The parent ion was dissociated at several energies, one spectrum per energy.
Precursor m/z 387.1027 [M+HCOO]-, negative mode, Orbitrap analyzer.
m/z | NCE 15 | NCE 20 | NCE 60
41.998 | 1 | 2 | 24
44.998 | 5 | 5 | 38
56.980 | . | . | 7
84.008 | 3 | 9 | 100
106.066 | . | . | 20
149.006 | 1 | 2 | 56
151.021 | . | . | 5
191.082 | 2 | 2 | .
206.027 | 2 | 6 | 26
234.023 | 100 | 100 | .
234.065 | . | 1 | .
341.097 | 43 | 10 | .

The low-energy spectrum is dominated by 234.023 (C11H8NO3S-), the high-energy spectrum by 84.008 (C3H2NO2-).
fragments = 341.097 C18H17N2O3S-; 234.023 C11H8NO3S-; 206.027 C10H8NO2S-; 149.006 C8H5OS-; 106.066 C7H8N-; 84.008 C3H2NO2-; 41.998 CNO-
formula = C18H18N2O3S
smiles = Cc1ccccc1NC(=O)NCC(O)c1ccc(-c2ccco2)s1
